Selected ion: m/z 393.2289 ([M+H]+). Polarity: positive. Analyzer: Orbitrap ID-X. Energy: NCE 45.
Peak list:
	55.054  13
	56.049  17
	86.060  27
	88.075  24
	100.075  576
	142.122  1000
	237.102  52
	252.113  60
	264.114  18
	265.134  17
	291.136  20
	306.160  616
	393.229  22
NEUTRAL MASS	392.2212
NEUTRAL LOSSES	C4H9NO (morpholine) to 306.160
FORMULA	C23H28N4O2
RDBE	12
SMILES	C(C(CC)Nc1nc(-c2ccc(OC)cc2)nc2ccccc12)N1CCOCC1
NAME	2-(4-METHOXYPHENYL)-N-[1-(MORPHOLIN-4-YL)BUTAN-2-YL]QUINAZOLIN-4-AMINE
